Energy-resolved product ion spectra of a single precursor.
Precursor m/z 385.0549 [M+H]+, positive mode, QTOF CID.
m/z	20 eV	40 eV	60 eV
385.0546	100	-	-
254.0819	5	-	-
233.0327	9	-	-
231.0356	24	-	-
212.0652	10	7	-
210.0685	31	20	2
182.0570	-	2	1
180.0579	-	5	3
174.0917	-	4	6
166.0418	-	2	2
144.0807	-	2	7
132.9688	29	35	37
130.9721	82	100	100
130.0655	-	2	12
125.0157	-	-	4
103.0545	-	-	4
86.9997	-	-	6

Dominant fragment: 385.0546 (C17H19Cl2N2O2S+) at low energy, 130.9721 (C5H4ClS+) at high energy.
Annotated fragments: 231.0356 C9H12ClN2OS+; 210.0685 C11H13ClNO+; 130.9721 C5H4ClS+; 130.0655 C9H8N+
Write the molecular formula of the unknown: C17H18Cl2N2O2S
Please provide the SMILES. O=C(CN1CCOC(c2ccccc2Cl)C1)NCc1ccc(Cl)s1
